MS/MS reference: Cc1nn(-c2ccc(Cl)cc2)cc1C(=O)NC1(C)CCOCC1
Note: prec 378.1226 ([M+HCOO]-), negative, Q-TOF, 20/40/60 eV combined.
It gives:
150.0115 : 15% | 191.0383 : 43% | 332.1166 : 100% | 378.1225 : 2%
CCS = 191.4
